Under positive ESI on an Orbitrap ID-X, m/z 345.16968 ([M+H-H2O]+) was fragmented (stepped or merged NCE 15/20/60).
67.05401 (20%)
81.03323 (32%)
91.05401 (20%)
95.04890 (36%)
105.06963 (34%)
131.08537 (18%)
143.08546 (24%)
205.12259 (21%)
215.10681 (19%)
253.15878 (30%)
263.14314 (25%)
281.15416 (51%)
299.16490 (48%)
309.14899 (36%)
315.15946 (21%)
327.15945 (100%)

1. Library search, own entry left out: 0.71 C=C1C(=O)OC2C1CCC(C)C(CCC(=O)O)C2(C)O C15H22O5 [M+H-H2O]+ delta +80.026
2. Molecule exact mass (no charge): 362.1729
3. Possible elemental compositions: C20H26O6 (+0.1 ppm), C13H29ClF2N4OS (+3.0 ppm), C13H23F5N4O2 (-3.2 ppm); 35 CHNOPSFCl formulas within 5 ppm
4. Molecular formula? C20H26O6
5. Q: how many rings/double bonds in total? 8
6. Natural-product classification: Terpenoids; Diterpenoids; Colensane and Clerodane diterpenoids
7. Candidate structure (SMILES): CC1CC(O)C2(CO)C(CO)=CCCC2C12CC(c1ccoc1)OC2=O
8. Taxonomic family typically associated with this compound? Lamiaceae
